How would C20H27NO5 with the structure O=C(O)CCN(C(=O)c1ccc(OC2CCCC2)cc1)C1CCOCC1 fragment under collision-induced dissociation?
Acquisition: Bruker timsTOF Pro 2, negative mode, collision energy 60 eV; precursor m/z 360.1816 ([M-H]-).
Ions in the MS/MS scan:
(92.027, 999)(C6H4O-) (120.022, 447)(C7H4O2-) (174.056, 241)(C10H8NO2-) (106.043, 168)(C7H6O-) (160.040, 137)(C9H6NO2-) (218.082, 94)(C12H12NO3-) (161.097, 53)(C11H13O-) (188.070, 46)(C11H10NO2-) (190.051, 29)(C10H8NO3-) (70.030, 27)(C3H4NO-) (135.032, 24)
